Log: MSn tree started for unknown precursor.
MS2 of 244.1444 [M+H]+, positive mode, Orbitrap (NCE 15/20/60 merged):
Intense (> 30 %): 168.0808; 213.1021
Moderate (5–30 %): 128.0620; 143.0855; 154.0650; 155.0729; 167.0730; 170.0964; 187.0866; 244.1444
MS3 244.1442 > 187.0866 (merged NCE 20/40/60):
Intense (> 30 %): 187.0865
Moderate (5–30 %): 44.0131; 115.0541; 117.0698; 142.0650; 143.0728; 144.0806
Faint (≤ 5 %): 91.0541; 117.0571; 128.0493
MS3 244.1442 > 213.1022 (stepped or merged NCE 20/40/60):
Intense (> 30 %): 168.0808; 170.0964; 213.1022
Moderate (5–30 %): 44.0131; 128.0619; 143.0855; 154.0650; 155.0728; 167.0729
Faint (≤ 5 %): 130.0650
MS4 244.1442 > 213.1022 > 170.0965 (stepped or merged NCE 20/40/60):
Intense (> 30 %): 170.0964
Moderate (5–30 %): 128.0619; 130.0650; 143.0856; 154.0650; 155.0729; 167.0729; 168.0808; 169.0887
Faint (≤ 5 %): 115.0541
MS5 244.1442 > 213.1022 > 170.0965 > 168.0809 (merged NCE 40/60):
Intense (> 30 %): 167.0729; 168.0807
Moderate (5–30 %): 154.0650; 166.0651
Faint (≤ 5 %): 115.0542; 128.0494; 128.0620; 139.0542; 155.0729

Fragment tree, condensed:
C14H18N3O+ -(C3H7N)-> C11H11N2O+
C14H18N3O+ -(CH5N)-> C13H13N2O+ -(CHNO)-> C12H12N+ -(H2)-> C12H10N+
Formula: C14H17N3O
Class: Carbazoles
Smiles: CNC1CCc2[nH]c3ccc(C(N)=O)cc3c2C1
Name: Frovatriptan
